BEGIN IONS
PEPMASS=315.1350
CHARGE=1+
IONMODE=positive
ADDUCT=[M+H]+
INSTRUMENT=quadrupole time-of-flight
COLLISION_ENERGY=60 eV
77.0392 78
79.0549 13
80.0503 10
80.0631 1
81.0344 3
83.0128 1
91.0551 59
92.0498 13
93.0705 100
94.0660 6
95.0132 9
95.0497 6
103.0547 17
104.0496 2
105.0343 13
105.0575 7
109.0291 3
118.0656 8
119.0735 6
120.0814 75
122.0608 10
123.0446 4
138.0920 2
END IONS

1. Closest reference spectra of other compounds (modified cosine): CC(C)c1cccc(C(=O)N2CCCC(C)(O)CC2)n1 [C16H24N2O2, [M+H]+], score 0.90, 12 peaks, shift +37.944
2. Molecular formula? C17H18N2O4
3. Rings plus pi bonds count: 10
4. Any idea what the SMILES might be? CC(C)c1cccc(C(=O)N2CCc3occc3C2C(=O)O)n1
